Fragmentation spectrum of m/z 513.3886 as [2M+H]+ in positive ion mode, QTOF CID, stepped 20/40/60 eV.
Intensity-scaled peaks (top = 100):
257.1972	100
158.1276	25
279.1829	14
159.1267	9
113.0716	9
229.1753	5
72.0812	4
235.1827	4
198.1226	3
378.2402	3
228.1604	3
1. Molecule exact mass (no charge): 256.1899
2. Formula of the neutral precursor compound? C12H24N4O2
3. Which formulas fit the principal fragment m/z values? 257.1972 C12H25N4O2+; 198.1226 C9H16N3O2+; 158.1276 C7H16N3O+; 113.0716 C5H9N2O+; 72.0812 C4H10N+
4. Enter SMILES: CC(C)C(N)C(=O)N1CCN(C(=O)N(C)C)CC1
